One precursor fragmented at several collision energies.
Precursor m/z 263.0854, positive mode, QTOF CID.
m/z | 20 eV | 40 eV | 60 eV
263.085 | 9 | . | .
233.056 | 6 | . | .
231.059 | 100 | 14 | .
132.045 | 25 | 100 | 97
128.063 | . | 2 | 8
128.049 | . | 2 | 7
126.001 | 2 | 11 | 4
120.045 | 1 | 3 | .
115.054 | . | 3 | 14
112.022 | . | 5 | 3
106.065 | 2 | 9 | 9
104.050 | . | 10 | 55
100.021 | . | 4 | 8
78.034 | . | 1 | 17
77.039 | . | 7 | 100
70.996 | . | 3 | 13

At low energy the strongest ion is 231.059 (C12H11N2OS+), but at high energy 77.039 (C6H5+) outgrows it.
ADDUCT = [M+H]+
FRAGMENTS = 231.059 C12H11N2OS+; 132.045 C8H6NO+; 126.001 C5H4NOS+; 104.050 C7H6N+; 77.039 C6H5+
FORMULA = C13H14N2O2S
SMILES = COCc1ccccc1NC(=O)c1scnc1C
NAME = N-[2-(methoxymethyl)phenyl]-4-methyl-1,3-thiazole-5-carboxamide
